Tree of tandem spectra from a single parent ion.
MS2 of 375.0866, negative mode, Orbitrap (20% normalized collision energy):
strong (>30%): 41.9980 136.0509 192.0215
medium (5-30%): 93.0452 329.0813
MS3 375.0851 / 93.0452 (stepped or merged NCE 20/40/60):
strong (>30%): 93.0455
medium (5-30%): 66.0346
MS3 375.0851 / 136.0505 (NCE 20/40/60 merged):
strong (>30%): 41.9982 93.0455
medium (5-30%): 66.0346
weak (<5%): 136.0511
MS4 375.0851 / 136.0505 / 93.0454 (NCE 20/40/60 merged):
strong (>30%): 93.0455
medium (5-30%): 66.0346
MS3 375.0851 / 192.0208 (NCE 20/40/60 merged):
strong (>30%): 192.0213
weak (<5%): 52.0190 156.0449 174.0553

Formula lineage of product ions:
C17H16ClN4O4-, minus C12H11ClN2O4 gives C5H5N2-
Precursor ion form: [M+HCOO]-
Which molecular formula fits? C16H15ClN4O2
Any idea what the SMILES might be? n1cccc(NC(=O)NC2CC(=O)N(c3ccc(Cl)cc3)C2)c1
